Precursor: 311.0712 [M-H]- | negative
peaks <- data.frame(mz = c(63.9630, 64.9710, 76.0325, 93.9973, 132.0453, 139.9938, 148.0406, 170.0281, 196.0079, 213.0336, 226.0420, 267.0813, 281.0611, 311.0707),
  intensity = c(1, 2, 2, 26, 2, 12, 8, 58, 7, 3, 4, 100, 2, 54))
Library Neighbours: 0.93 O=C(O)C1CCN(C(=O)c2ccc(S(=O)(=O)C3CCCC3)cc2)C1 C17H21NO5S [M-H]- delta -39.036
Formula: C13H16N2O5S
Neutral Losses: CO2 (carbon dioxide) to 267.0813
Smiles: C(=O)(O)C1CCN(C(=O)c2ccc(S(=O)(=O)NC)cc2)C1
Name: 1-[4-(methylsulfamoyl)benzoyl]pyrrolidine-3-carboxylic acid
Instrument: Bruker timsTOF Pro 2
Collision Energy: stepped 20/40/60 eV
Ccs: 175.1
